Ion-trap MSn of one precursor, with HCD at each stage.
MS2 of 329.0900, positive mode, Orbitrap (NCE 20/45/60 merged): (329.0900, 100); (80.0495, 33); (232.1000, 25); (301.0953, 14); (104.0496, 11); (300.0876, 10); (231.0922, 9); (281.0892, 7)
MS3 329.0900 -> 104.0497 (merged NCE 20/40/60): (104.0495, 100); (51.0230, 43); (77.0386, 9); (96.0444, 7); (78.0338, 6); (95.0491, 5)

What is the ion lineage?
C18H12F3N2O+ -(C11H6F3NO)-> C7H6N+
{"adduct": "[M+H]+", "formula": "C18H11F3N2O", "smiles": "c1cnccc1C(=O)C=Cc1ccc2ccc(C(F)(F)F)cc2n1"}
